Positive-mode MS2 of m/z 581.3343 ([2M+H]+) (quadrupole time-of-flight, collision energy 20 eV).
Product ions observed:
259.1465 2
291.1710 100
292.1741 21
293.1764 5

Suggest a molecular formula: C16H22N2O3.
